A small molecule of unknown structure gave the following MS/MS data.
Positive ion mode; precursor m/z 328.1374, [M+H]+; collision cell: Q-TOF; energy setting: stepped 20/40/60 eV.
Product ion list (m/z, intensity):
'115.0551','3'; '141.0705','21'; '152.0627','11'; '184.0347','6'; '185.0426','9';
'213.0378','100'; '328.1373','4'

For [M+H]+ the neutral molecule weighs 328.1374 - 1.0073 = 327.1301.
A 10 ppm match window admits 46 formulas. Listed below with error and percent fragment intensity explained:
C10H23FN5O2PS +2.2 ppm, 96%
C19H21NO2S +2.5 ppm, 98%
C11H17N7O5 +3.1 ppm, 91%
C9H19F2N7O2S +3.7 ppm, 87%
C12H18FN7OS +7.2 ppm, 98%
Parsimony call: C19H21NO2S (+2.5 ppm, RDBE 10) beats C12H18FN7OS, which covers the fragments equally but needs more heteroatom kinds.
Major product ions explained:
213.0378 C13H9OS+, loss of C6H13NO
185.0426 C12H9S+, loss of C7H13NO2
184.0347 C12H8S+, loss of C7H14NO2
Confirmed: C=CCC(CO)CNC(=O)c1cc2c(s1)-c1ccccc1CC2 (C19H21NO2S).
